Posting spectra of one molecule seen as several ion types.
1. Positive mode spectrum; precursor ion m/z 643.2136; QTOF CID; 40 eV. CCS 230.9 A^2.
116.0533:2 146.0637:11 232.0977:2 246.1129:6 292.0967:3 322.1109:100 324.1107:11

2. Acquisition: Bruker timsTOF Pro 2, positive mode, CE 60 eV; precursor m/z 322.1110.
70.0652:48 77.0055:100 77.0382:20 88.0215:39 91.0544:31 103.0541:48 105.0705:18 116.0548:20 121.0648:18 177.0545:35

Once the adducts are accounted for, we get 321.1032 from 643.2136 as [2M+H]+; 321.1037 from 322.1110 as [M+H]+.
{"formula": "C16H19NO4S", "fragments": "from the [M+H]+ precursor, 177.0545 C10H9O3+, 103.0541 C8H7+, 88.0215 C3H6NS+, 77.0055 C2H5OS+, 70.0652 C4H8N+", "smiles": "Cc1cc(=O)oc2cc(OCCN3CCS(=O)CC3)ccc12", "name": "4-{2-[(4-methyl-2-oxo-2H-chromen-7-yl)oxy]ethyl}-1lambda4-thiomorpholin-1-one"}
